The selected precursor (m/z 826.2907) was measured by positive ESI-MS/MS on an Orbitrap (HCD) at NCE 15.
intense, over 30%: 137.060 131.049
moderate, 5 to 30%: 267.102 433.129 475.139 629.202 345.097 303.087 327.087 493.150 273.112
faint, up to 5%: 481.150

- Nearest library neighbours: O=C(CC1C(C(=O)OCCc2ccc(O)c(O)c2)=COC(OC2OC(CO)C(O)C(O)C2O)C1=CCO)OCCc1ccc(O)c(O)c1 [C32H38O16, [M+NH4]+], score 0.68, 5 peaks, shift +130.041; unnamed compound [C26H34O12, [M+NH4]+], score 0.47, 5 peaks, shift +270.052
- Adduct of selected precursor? [M+NH4]+
- Exact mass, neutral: 808.2578
- Formula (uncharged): C41H44O17
- Chemotaxonomic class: Terpene glycosides
- Does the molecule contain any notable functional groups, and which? ester, phenol, alcohol, glycoside, benzene ring
- What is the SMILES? O=C(C=Cc1ccccc1)OCC=C1C(OC2OC(CO)C(O)C(O)C2O)OC=C(C(=O)OCCc2ccc(O)c(O)c2)C1CC(=O)OCCc1ccc(O)c(O)c1
